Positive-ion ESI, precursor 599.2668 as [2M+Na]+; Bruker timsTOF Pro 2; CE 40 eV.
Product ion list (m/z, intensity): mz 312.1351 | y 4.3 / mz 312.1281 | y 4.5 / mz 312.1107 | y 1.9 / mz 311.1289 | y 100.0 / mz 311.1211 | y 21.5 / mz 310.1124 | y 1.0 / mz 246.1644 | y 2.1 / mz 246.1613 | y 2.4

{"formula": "C15H17FN4O"}
